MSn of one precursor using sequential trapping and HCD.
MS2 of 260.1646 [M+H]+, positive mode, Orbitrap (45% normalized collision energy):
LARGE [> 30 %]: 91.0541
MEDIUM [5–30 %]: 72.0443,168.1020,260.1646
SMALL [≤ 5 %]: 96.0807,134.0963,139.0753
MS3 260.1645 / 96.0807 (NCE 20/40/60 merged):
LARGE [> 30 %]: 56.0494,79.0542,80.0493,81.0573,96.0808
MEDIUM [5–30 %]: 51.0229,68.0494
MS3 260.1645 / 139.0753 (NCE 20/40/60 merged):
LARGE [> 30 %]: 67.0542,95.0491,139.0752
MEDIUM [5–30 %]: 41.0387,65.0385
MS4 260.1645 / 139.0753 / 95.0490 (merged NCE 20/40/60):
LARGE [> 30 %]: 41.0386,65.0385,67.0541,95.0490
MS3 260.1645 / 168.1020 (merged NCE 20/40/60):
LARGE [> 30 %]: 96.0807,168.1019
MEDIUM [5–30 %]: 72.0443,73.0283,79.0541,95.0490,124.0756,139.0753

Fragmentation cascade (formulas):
C16H22NO2+, minus C10H12O2 gives C6H10N+
C16H22NO2+, minus C8H11N gives C8H11O2+, minus C2H4O gives C6H7O+
C16H22NO2+, minus C7H8 gives C9H14NO2+
formula	C16H21NO2
smiles	c1ccc(CN2CC3CCC(C2)C32OCCO2)cc1
